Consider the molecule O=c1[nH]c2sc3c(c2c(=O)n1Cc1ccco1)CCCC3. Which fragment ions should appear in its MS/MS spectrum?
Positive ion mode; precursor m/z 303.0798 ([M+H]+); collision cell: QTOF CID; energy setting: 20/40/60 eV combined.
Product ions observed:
- High: 81.034 [C5H5O+]
- Mid: 206.027 [C10H8NO2S+] / 235.054 [C11H11N2O2S+] / 303.081 [C15H15N2O3S+]
CCS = 164.9
